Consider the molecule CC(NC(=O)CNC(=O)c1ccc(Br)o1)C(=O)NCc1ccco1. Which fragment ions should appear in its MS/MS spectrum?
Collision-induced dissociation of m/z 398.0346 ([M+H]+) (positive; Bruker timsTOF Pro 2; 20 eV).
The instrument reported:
> 81.0335=100
> 169.0977=37
> 229.9453=36
> 300.9820=17
> 98.0600=13
> 272.9875=9
> 201.9503=8
> 155.0460=6
> 101.0710=3
> 309.9706=3
CCS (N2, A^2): 190.5
